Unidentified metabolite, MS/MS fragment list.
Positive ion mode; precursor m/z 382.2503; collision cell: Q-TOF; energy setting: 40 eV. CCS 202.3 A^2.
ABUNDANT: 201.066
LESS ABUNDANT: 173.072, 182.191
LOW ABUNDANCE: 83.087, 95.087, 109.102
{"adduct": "[M+H]+", "formula": "C23H31N3O2", "groups": "amide; benzene ring; pyrrolidine; pyrimidine", "smiles": "O=C(CCc1nc2ccccc2c(=O)[nH]1)N1CCCC1CCC1CCCCC1", "name": "2-{3-[2-(2-cyclohexylethyl)pyrrolidin-1-yl]-3-oxopropyl}-3,4-dihydroquinazolin-4-one"}
